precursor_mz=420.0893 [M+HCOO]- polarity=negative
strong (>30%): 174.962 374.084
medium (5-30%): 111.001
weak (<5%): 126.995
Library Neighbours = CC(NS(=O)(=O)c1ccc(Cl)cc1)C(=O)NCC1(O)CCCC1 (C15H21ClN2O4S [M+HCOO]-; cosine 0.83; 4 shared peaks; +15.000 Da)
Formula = C16H22ClNO5S
Neutral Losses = CH2O2 (formic acid from the adduct) to 374.084
Groups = amide; sulfone; alcohol; benzene ring; aryl chloride
Smiles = C1(CO)(CNC(=O)CCS(=O)(=O)c2cccc(Cl)c2)CCOCC1
Instrument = Bruker timsTOF Pro 2
Collision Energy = 20/40/60 eV combined
Ccs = 191.8
